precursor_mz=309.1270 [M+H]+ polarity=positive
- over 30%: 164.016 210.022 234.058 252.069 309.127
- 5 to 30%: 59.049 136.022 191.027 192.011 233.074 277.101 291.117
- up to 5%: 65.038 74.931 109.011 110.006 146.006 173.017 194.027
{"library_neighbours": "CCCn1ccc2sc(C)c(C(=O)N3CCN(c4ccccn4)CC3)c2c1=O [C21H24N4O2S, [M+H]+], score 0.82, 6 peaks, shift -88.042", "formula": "C15H20N2O3S", "fragments": "291.117 C15H19N2O2S+, 234.058 C12H12NO2S+, 233.074 C12H13N2OS+, 192.011 C9H6NO2S+, 191.027 C9H7N2OS+, 164.016 C8H6NOS+, 136.022 C7H6NS+, 59.049 C3H7O+", "neutral_losses": "H2O (water) to 291.117", "rdbe": "7", "smiles": "CCCn1ccc2sc(C)c(C(=O)NCCOC)c2c1=O", "name": "N-(2-METHOXYETHYL)-2-METHYL-4-OXO-5-PROPYL-4H,5H-THIENO[3,2-C]PYRIDINE-3-CARBOXAMIDE", "instrument": "Orbitrap ID-X, MSn scans merged into one pseudo-MS2", "collision_energy": "merged NCE 20/30/40/60"}
